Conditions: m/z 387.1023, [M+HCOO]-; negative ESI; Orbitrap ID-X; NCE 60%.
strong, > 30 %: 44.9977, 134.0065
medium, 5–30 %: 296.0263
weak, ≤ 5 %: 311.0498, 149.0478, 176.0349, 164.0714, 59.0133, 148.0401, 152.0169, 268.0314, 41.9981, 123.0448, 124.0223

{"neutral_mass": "342.1038", "fragments": "311.0498 C16H11N2O3S-, 134.0065 C7H4NS-", "formula": "C18H18N2O3S", "rdbe": "11", "smiles": "s1cnc2ccc(C(=O)NC(C)c3ccc(OC)c(OC)c3)cc12"}
